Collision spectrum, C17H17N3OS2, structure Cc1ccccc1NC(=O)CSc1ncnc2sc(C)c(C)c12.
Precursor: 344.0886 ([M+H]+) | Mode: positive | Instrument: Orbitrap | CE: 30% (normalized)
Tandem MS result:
<pre>
237.015=999 = C10H9N2OS2+
209.020=218 = C9H9N2S2+
344.089=115 = C17H18N3OS2+
211.036=69 = C9H11N2S2+
</pre>
